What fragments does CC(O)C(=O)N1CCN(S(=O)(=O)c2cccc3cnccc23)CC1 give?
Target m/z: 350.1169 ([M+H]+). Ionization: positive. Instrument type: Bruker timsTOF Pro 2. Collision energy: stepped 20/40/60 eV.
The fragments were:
350.1184   100%
278.0969   30%
194.0280   7%
146.0609   11%
130.0653   13%
129.0580   28%
128.0502   6%
85.0766   13%
CCS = 171.3
